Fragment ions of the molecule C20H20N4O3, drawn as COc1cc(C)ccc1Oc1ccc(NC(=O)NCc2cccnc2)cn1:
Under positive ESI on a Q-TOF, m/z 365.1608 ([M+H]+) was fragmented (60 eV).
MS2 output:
77.039 19
79.055 12
81.045 16
91.054 59
92.050 8
92.062 33
93.058 13
107.050 29
119.024 8
121.065 26
122.073 100
135.056 15
199.088 14
225.066 96
241.062 7
257.093 10
Ion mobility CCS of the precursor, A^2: 196.5
